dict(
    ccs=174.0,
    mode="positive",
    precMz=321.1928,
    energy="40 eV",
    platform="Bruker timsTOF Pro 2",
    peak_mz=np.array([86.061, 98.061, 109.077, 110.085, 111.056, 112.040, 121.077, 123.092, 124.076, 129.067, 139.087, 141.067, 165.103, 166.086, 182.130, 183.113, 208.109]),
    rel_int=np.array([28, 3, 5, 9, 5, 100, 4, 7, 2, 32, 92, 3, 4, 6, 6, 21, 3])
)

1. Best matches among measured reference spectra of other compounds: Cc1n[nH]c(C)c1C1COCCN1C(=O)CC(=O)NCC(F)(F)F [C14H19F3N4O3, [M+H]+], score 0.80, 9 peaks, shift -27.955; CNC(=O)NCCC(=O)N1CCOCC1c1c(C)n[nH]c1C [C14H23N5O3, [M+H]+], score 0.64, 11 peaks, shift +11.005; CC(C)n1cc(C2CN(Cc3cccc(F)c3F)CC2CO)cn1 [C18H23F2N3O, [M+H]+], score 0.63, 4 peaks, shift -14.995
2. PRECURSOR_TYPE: [M+H]+
3. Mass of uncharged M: 320.1848
4. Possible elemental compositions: C13H25FN4O4 (-1.4 ppm), C16H24N4O3 (+2.1 ppm), C11H24F4N4O2 (+6.2 ppm), C9H21FN10O2 (+7.0 ppm), C13H25F5N2O (-9.9 ppm); 19 CHNOPSFCl formulas within 10 ppm
5. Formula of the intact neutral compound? C16H24N4O3
6. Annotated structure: Cc1n[nH]c(C)c1C1COCCN1C(=O)CC(=O)NCC1CC1
7. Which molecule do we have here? N-(cyclopropylmethyl)-3-[3-(3,5-dimethyl-1H-pyrazol-4-yl)morpholin-4-yl]-3-oxopropanamide
